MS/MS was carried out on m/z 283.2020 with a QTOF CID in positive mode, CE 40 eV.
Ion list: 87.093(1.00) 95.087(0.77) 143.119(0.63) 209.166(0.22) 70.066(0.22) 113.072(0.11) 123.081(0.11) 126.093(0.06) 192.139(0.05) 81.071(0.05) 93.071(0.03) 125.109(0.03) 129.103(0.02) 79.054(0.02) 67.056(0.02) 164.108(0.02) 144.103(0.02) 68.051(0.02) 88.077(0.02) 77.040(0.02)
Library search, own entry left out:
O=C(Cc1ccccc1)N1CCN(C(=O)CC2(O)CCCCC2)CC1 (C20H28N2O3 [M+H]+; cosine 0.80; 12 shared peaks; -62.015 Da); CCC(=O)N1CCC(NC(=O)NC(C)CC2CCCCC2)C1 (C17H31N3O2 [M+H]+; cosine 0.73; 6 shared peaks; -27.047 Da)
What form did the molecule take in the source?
[M+H]+
Formulas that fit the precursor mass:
C15H26N2O3 (+1.3 ppm), C12H27FN2O4 (-2.7 ppm), C13H23FN6 (-7.4 ppm); 10 CHNOPSFCl formulas within 10 ppm
MolecularFormula:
C15H26N2O3
Informative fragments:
70.066 = pyrrolinium (proline/pyrrolidine immonium)
Candidate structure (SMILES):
CCC(=O)N1CCC(NC(=O)CC2(O)CCCCC2)C1
